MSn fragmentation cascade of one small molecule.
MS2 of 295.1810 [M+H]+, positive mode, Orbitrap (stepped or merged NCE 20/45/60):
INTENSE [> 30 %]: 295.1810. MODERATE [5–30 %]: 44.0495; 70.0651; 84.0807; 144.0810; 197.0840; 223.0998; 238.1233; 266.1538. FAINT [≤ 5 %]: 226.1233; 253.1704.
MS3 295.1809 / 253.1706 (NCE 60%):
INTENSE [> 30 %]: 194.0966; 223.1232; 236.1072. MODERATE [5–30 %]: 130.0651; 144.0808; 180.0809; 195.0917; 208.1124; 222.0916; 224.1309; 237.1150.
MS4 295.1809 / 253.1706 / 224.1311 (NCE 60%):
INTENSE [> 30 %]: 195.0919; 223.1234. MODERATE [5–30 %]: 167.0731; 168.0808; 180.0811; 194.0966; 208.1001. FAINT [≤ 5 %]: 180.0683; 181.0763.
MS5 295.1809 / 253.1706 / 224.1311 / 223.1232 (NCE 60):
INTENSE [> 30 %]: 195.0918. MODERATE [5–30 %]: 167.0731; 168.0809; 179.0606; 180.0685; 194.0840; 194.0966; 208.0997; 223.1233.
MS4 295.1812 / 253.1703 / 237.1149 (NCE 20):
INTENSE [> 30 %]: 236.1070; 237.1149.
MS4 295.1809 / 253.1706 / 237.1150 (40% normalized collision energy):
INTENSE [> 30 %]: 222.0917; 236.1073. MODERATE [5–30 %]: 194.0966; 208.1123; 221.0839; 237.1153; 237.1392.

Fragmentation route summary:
C19H23N2O+, minus C2H2O gives C17H21N2+, minus C2H5 gives C15H16N2+, minus H gives C15H15N2+
FORMULA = C19H22N2O
CLASS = Alkaloids and derivatives > Eburnan-type alkaloids
NP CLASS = Alkaloids; Tryptophan alkaloids
SMILES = c1cccc2c3c4n(c12)C(=O)CC1(CC)CCCN(CC3)C41
NAME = eburnamonine
REPORTED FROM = Kopsia griffithii, Kopsia pauciflora, Kopsia larutensis, Kopsia dasyrachis and others
